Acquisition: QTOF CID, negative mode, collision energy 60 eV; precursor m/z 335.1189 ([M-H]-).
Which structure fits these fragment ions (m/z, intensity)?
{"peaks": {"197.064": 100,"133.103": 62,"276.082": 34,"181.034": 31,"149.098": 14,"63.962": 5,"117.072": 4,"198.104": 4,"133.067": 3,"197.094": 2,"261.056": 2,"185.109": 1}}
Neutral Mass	336.1256
Formula	C15H20N4O3S
Rdbe	8
Groups	amide; aniline nitrogen; sulfonamide; benzene ring; pyrazole
Smiles	Cn1ncc(NS(=O)(=O)c2ccc(C(C)(C)C)cc2)c1C(N)=O
Name	4-(4-tert-butylbenzenesulfonamido)-1-methyl-1H-pyrazole-5-carboxamide
